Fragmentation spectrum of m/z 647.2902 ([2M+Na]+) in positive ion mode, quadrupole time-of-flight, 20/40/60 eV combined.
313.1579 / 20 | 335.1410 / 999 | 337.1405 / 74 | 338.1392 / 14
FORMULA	C15H24N2O3S
